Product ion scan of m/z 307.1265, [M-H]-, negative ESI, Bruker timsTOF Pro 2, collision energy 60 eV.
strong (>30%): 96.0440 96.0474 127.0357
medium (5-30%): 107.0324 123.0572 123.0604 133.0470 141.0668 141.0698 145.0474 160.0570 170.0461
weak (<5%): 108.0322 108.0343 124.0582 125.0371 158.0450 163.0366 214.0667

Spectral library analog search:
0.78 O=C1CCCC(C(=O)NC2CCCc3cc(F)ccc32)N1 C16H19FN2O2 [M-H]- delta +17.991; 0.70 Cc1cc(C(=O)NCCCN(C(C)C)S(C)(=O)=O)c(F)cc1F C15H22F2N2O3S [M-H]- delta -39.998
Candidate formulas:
C16H18F2N2O2 (+0.5 ppm), C18H22ClFO (-1.8 ppm), C13H19F3N2O3 (-3.2 ppm), C9H21N6O4P (-7.8 ppm), C8H19F3N4O5 (+9.8 ppm); 35 CHNOPSFCl formulas within 10 ppm
Write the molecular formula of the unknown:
C16H18F2N2O2
Moieties:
amide; lactam; benzene ring; aryl fluoride
Name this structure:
(2R)-N-[(1R)-5,7-difluoro-1,2,3,4-tetrahydronaphthalen-1-yl]-6-oxopiperidine-2-carboxamide
Proposed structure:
O=C1CCCC(C(=O)NC2CCCc3c(F)cc(F)cc32)N1
